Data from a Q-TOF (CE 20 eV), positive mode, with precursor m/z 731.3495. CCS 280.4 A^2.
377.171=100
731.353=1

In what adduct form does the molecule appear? [2M+Na]+. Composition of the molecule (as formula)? C18H22N6O2. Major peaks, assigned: 377.171 C18H22N6NaO2+.
